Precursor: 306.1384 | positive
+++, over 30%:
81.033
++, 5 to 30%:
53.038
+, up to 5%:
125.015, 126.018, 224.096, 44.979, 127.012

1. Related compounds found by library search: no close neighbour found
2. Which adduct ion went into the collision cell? [M+H]+
3. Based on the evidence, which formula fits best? C14H19N5OS
4. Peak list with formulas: 81.033 C5H5O+, 53.038 C4H5+
5. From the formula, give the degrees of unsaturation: 8
6. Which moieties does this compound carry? thioether; piperidine; furan
7. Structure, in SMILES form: c1(N)nc(CSCc2ccco2)nc(N2CCCCC2)n1
8. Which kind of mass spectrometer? Orbitrap ID-X
9. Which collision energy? NCE 60%
